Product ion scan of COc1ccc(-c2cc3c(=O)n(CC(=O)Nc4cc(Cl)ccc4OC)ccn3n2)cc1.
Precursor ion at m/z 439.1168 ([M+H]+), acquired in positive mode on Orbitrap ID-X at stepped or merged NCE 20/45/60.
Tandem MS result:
121.0642 32
226.0977 20 C13H12N3O+
242.0923 26 C13H12N3O2+
254.0922 100 C14H12N3O2+
255.1000 19
282.0870 37 C15H12N3O3+
439.1172 56 C22H20ClN4O4+
